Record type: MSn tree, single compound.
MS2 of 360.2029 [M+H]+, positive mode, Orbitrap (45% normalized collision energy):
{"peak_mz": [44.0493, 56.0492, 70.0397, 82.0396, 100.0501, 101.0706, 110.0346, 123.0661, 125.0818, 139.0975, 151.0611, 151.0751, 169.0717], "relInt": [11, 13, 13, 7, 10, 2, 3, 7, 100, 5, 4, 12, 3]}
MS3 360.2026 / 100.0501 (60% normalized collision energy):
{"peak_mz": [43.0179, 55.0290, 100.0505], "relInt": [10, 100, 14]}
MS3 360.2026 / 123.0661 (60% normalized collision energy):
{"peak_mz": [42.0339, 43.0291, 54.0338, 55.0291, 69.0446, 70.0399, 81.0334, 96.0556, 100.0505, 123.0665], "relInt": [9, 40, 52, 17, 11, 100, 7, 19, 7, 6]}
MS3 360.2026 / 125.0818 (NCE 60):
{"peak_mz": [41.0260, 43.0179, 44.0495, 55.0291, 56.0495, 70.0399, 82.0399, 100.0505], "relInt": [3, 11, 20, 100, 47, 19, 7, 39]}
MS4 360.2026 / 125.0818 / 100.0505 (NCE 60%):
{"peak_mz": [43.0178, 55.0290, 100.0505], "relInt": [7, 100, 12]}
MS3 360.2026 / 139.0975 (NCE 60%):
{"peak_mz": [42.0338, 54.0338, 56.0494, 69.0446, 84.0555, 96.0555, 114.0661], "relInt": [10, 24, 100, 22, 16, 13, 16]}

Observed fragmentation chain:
C18H26N5O3+, minus C13H19NO3 gives C5H7N4+
C18H26N5O3+, minus C13H17NO3 gives C5H9N4+
1. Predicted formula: C18H25N5O3
2. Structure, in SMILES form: COc1ccc(CC(C)CNC(=O)N2CCn3cnnc3C2)cc1OC
